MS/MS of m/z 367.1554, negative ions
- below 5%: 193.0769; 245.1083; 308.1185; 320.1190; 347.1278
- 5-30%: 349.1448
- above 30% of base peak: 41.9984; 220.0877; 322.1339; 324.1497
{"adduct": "[M-H]-", "neutral_mass": "368.1637", "formula": "C23H20N4O", "neutral_losses": "CH3NO (formamide (or NH3 + CO)) to 322.1339", "smiles": "Cc1ccc(Nc2c(C(N)=O)cnc3cc(-c4ccncc4)ccc23)cc1C", "name": "cFMS Receptor Inhibitor II", "instrument": "Orbitrap ID-X", "collision_energy": "60% (normalized)"}
